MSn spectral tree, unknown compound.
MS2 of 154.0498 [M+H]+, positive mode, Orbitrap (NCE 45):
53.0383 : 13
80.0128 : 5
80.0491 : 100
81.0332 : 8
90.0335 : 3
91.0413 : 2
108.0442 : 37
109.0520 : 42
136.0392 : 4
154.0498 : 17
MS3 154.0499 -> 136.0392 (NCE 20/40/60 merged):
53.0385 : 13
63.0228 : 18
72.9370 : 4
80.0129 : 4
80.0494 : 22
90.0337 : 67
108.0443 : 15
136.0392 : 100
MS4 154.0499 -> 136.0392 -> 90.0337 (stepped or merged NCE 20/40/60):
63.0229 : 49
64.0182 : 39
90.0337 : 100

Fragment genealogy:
C7H8NO3+ -(H2O)-> C7H6NO2+ -(CH2O2)-> C6H4N+
{"formula": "C7H7NO3", "smiles": "O=C(O)Cc1ccc(=O)[nH]c1"}
